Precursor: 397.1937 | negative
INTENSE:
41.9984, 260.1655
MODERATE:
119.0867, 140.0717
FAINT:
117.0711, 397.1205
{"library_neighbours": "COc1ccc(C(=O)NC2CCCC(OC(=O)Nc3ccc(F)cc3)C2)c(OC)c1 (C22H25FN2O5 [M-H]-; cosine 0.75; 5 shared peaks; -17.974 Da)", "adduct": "[M-H]-", "formula": "C23H27FN2O3", "precursor_ion": "C23H26FN2O3-", "smiles": "C1(OC(=O)Nc2ccc(F)cc2)CCCC(NC(=O)C(CC)c2ccccc2)C1", "instrument": "Orbitrap ID-X, MSn scans merged into one pseudo-MS2", "collision_energy": "merged NCE 15/20/40/60"}
